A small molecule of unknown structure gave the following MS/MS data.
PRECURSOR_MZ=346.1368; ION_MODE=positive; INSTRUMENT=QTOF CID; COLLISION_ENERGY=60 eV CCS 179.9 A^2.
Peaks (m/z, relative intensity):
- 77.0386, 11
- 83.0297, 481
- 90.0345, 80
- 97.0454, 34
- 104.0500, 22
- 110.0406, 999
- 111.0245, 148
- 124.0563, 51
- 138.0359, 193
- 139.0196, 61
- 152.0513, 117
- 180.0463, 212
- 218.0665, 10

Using [M+H]+, the arithmetic 346.1368 - 1.0073 gives 345.1295 Da for M.
Mass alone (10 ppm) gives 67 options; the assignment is C18H17F2N3O2, error +1.9 ppm, RDBE 11.
Consistent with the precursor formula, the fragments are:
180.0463 C9H7FNO2+, loss of C9H11FN2
110.0406 C6H5FN+, loss of C12H13FN2O2
Portions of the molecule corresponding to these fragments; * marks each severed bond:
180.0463 *C(=O)c1cc(NC(C)=O)ccc1F
Candidate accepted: CC(=O)Nc1ccc(F)c(C(=O)Nc2c(F)cccc2NC2CC2)c1, C18H17F2N3O2.
